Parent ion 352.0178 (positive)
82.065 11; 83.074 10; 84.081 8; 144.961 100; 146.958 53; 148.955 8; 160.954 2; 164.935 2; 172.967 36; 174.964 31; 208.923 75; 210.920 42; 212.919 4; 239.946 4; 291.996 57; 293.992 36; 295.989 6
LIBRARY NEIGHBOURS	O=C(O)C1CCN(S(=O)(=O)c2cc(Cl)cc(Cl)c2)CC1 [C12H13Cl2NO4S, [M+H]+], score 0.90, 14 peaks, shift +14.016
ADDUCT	[M+H]+
FORMULA	C13H15Cl2NO4S
FRAGMENTS	291.996 C11H12Cl2NO2S+; 208.923 C6H3Cl2O2S+; 144.961 C6H3Cl2+
SMILES	COC(=O)C1CCCCN1S(=O)(=O)c1cc(Cl)ccc1Cl
INSTRUMENT	Bruker timsTOF Pro 2
COLLISION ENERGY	40 eV
CCS	166.5
